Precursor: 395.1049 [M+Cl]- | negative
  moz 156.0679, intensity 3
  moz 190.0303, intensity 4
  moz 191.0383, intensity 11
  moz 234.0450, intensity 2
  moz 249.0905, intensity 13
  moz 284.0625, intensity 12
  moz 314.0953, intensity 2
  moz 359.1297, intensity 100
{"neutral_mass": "360.1353", "candidate_formulas": "C18H21ClN4O2 (+0.5 ppm), C14H14F2N10 (-4.4 ppm), C14H27Cl2FN2O3 (-7.7 ppm), C14H17ClN10 (+8.0 ppm); 90 CHNOPSFCl formulas within 10 ppm", "formula": "C18H21ClN4O2", "smiles": "Cc1[nH]c(-c2cccc(Cl)c2)nc1C(=O)N1CC2OCCN(C)C2C1", "instrument": "Bruker timsTOF Pro 2", "collision_energy": "20/40/60 eV combined", "ccs": "278.6"}
